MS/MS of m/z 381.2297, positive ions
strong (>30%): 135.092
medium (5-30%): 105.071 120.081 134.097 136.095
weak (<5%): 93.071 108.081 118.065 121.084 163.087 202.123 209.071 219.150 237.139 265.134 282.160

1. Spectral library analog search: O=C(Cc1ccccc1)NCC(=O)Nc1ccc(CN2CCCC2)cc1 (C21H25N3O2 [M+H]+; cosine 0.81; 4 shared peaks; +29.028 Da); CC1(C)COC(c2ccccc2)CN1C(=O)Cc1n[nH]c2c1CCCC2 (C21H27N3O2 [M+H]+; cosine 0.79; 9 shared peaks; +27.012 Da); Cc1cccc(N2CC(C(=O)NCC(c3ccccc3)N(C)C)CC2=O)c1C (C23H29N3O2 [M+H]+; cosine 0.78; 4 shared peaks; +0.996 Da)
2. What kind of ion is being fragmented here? [M+H]+
3. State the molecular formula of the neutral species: C22H28N4O2
4. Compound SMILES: CC1CCc2n[nH]cc2C1C(=O)NCc1ccccc1CN(C)C(=O)C1CC1
5. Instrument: Bruker timsTOF Pro 2
6. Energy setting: 40 eV
7. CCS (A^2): 194.8
